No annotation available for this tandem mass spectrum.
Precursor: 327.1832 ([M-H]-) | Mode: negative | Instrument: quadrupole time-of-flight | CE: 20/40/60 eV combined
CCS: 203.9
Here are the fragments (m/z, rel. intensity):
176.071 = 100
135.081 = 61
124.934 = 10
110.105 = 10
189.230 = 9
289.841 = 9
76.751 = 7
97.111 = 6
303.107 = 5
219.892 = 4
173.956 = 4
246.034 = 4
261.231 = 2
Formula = C18H24N4O2
Smiles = CC(C)(C)c1ccc(NC(=O)NC(CO)Cc2ccccc2)nn1
